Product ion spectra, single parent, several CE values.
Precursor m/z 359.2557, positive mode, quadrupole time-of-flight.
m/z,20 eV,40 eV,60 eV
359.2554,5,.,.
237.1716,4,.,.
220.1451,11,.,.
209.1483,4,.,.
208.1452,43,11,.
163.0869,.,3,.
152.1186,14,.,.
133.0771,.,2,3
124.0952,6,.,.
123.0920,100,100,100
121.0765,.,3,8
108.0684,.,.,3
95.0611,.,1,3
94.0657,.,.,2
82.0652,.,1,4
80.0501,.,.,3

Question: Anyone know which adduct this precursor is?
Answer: [M+H]+
Question: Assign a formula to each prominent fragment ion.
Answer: 220.1451 C12H18N3O+; 208.1452 C11H18N3O+; 152.1186 C8H14N3+; 123.0920 C7H11N2+
Question: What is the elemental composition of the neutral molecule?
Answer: C19H30N6O
Question: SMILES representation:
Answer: CCN1C(=O)CCC(CNC(C)c2cc(C)n(C)n2)C1c1cnn(C)c1
